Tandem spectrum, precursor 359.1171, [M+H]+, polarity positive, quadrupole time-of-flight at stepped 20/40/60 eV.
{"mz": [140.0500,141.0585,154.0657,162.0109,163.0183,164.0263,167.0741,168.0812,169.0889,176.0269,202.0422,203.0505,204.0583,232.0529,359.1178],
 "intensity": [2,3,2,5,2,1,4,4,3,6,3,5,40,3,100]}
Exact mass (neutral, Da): 358.1084. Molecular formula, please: C19H19ClN2O3. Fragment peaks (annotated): 204.0583 C12H11ClN+, 176.0269 C10H7ClN+, 168.0812 C12H10N+, 167.0741 C12H9N+, 162.0109 C9H5ClN+. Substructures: carboxylic acid; amide; benzene ring; pyridine; piperidine; aryl chloride. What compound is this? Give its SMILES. O=C(O)C1CCN(C(=O)c2cc(C3CC3)nc3ccc(Cl)cc23)CC1.
